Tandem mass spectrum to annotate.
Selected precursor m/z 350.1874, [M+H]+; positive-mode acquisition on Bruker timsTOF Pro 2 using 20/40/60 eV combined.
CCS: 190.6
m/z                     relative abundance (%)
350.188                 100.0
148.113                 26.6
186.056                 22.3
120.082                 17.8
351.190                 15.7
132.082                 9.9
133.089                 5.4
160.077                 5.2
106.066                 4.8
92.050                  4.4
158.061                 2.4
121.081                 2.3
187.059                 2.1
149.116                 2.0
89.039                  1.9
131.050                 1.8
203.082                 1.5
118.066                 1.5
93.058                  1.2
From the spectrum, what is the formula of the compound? C21H23N3O2. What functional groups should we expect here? amide; benzene ring; pyridine. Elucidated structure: CC(C)C(CNC(=O)c1cn(C)c(=O)c2ccccc12)c1cccnc1. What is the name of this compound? 2-methyl-N-[3-methyl-2-(pyridin-3-yl)butyl]-1-oxo-1,2-dihydroisoquinoline-4-carboxamide.
